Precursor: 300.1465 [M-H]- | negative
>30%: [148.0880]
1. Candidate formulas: C15H19N5O2 (-0.3 ppm), C15H27NOS2 (+1.2 ppm), C10H20ClN9 (+2.5 ppm), C9H24ClN5O4 (+7.0 ppm); 22 CHNOPSFCl formulas within 10 ppm
2. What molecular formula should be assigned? C15H19N5O2
3. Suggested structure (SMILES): C(=O)(CCn1nc(C2CC2)nc1C1CC1)Nc1cc(C)on1
4. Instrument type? Bruker timsTOF Pro 2
5. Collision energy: 40 eV
6. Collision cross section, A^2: 190.3
